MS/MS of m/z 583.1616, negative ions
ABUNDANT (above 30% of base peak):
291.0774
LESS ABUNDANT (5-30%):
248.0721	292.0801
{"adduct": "[2M-H]-", "formula": "C12H13ClN6O", "precursor_ion": "C24H25Cl2N12O2-", "rdbe": "9", "groups": "amide, pyridine, pyrrolidine, aryl chloride", "smiles": "NC(=O)c1cnc(N2CCC(c3nnc[nH]3)C2)c(Cl)c1", "instrument": "Bruker timsTOF Pro 2", "collision_energy": "40 eV", "ccs": "272.1"}
